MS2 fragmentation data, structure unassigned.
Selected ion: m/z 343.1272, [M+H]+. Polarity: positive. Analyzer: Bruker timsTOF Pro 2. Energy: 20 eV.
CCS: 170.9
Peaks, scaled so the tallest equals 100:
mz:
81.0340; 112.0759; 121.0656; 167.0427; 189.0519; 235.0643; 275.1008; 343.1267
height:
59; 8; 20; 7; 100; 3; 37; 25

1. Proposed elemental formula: C16H17F3N2O3
2. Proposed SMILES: COc1ccc(C(NC(=O)N(C)Cc2ccco2)C(F)(F)F)cc1
